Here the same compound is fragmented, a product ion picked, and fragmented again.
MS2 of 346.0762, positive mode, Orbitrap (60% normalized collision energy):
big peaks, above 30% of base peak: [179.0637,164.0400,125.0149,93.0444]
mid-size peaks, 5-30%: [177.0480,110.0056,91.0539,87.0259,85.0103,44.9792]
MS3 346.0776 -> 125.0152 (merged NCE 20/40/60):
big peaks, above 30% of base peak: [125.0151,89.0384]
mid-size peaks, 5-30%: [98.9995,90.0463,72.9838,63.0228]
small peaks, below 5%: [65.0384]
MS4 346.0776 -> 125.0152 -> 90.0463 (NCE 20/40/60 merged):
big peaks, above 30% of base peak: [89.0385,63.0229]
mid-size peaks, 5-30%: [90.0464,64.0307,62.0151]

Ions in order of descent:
C17H17ClN3OS+ -(C10H11N3OS)-> C7H6Cl+ -(Cl)-> C7H6+
What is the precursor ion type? [M+H]+
What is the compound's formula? C17H16ClN3OS
Annotated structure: c1(C(=O)NCc2ccccc2Cl)sc(-n2cccc2)nc1CC
